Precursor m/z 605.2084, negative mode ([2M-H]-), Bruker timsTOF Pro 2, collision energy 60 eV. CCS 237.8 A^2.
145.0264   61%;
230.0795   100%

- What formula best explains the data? C14H16F3NO3
- Determine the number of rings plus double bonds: 6
- What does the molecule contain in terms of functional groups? carboxylic acid, amide, benzene ring, trifluoromethyl
- Candidate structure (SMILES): CC(C)N(CCC(=O)O)C(=O)c1ccc(C(F)(F)F)cc1
